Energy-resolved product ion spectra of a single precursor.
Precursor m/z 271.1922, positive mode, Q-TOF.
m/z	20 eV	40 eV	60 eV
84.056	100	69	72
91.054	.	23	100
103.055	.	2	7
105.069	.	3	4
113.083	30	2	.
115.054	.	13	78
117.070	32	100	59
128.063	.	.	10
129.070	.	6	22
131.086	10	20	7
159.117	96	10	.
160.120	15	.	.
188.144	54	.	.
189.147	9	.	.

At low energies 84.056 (C3H6N3+) dominates the spectrum; 91.054 (C7H7+) does so at high energies.
Which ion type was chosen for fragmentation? [M+H]+
Annotate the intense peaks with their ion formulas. 188.144 C13H18N+, 159.117 C12H15+, 131.086 C10H11+, 129.070 C10H9+, 117.070 C9H9+, 115.054 C9H7+, 113.083 C4H9N4+, 91.054 C7H7+
Anyone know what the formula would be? C16H22N4
Give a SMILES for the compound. Cn1cnnc1CNC1CC(c2ccccc2)C1(C)C
Library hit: 2,2-dimethyl-N-[(4-methyl-4H-1,2,4-triazol-3-yl)methyl]-3-phenylcyclobutan-1-amine
